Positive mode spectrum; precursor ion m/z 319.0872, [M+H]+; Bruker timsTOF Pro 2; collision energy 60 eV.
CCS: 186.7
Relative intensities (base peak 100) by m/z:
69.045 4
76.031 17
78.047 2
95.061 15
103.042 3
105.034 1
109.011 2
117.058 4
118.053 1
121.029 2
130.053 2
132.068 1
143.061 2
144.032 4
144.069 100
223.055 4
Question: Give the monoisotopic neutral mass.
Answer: 318.0787
Question: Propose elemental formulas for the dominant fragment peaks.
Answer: 223.055 C10H11N2O2S+; 144.069 C9H8N2+; 95.061 C5H7N2+; 76.031 C6H4+; 69.045 C3H5N2+
Question: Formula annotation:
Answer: C14H14N4O3S
Question: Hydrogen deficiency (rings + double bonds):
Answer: 10
Question: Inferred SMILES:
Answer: CC(c1nc(-c2ccc(S(C)(=O)=O)cc2)no1)n1ccnc1
